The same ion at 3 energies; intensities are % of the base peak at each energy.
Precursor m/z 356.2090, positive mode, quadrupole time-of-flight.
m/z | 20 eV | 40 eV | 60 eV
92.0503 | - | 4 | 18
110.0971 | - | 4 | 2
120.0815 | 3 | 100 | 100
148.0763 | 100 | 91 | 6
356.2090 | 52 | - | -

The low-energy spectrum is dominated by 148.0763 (C9H10NO+), the high-energy spectrum by 120.0815 (C8H10N+).
Precursor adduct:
[M+H]+
Annotate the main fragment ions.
148.0763 C9H10NO+, 120.0815 C8H10N+, 92.0503 C6H6N+
Neutral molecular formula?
C19H25N5O2
Annotated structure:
C(CC(=O)N1CCC(C2CC2)C1c1n[nH]c(=O)n1C)Cc1ccccn1
Putative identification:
3-{3-cyclopropyl-1-[4-(pyridin-2-yl)butanoyl]pyrrolidin-2-yl}-4-methyl-4,5-dihydro-1H-1,2,4-triazol-5-one
